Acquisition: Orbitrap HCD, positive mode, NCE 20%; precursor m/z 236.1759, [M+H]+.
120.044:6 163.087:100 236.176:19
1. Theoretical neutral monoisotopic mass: 235.1685
2. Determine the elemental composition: C13H21N3O
3. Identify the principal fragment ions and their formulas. 163.087 C9H11N2O+; 120.044 C7H6NO+
4. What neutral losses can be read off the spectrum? C4H11N (diethylamine) to 163.087
5. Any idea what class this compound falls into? Benzene and substituted derivatives / Benzoic acids and derivatives
6. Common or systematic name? Procainamide
7. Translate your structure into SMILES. CCN(CC)CCNC(=O)c1ccc(N)cc1
